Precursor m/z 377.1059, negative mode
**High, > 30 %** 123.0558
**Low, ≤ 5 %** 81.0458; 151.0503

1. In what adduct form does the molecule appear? [M-H]-
2. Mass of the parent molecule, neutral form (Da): 378.1140
3. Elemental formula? C17H16F2N4O4
4. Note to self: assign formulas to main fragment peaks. 123.0558 C6H7N2O-
5. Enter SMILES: COc1cc(-c2noc(Cn3cnc(C)c(C)c3=O)n2)ccc1OC(F)F
6. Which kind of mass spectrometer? Bruker timsTOF Pro 2
7. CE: 60 eV
8. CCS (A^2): 191.5
